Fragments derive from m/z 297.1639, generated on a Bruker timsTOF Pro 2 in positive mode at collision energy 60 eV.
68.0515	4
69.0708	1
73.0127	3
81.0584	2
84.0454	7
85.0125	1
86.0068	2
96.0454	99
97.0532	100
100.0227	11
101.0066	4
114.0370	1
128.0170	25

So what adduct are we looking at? [M+H]+
Formula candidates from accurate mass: C15H24N2O2S (+2.6 ppm), C12H23ClF2N4 (-4.4 ppm), C10H22F2N6S (-9.6 ppm); 22 CHNOPSFCl formulas within 10 ppm
Chemical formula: C15H24N2O2S
Precursor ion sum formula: C15H25N2O2S+
Deduced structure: Cc1cc(CSCC(=O)NC2CCCCCCC2)on1
